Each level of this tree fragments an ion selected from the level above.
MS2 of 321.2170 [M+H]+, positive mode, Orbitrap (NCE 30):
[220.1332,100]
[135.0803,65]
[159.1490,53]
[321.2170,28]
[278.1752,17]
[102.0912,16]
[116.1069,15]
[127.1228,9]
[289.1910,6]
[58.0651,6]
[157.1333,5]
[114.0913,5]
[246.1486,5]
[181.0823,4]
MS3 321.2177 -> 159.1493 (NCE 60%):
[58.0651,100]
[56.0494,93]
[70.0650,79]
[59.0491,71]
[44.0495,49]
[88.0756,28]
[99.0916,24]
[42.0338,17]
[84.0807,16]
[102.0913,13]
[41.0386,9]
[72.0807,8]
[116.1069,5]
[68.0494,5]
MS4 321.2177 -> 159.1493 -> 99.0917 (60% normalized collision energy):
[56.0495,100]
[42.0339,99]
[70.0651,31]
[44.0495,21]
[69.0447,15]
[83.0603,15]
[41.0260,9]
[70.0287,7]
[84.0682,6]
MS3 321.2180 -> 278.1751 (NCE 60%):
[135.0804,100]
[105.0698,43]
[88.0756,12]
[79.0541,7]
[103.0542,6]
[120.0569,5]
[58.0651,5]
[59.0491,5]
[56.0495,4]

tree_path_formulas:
C18H29N2O3+ -(C10H10O2)-> C8H19N2O+ -(C3H8O)-> C5H11N2+
C18H29N2O3+ -(C2H5N)-> C16H24NO3+
formula: C18H28N2O3
smiles: COCCN1CCCN(C(=O)C(C)c2cccc(OC)c2)CC1
